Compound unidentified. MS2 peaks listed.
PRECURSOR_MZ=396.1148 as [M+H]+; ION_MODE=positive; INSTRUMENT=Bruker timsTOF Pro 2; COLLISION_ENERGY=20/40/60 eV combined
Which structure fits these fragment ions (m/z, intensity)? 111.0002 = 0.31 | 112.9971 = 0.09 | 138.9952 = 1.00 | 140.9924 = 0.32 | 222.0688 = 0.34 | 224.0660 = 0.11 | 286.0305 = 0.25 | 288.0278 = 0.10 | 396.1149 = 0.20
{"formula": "C18H22ClN3O3S", "smiles": "N#CC1CCN(S(=O)(=O)C2CCCN(C(=O)c3cccc(Cl)c3)C2)CC1"}
